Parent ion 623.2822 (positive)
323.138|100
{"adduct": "[2M+Na]+", "formula": "C17H20N2O3", "fragments": "323.138 C17H20N2NaO3+", "instrument": "Bruker timsTOF Pro 2", "collision_energy": "20/40/60 eV combined", "ccs": "249.7"}
